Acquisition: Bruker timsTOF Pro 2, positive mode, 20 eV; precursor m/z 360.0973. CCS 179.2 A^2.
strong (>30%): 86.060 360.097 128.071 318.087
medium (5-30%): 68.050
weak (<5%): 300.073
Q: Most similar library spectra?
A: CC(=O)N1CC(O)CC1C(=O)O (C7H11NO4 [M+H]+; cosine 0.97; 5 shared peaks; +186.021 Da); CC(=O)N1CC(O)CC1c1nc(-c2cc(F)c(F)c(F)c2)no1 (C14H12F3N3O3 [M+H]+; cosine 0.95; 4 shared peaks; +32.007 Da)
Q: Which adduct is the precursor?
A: [M+H]+
Q: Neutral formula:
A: C15H13F4N3O3
Q: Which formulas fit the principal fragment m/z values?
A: 318.087 C13H12F4N3O2+, 128.071 C6H10NO2+, 86.060 C4H8NO+
Q: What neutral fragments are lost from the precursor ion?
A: C2H2O (ketene) to 318.087
Q: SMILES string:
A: CC(=O)N1CC(O)CC1c1nc(-c2cc(F)ccc2C(F)(F)F)no1
